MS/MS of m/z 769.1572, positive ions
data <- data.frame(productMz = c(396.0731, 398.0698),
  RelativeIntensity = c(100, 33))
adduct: [2M+Na]+
neutral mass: 373.0829
formula: C18H16ClN3O4
precursor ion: C36H32Cl2N6NaO8+
instrument: Bruker timsTOF Pro 2
collision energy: 20 eV
ccs: 282.7
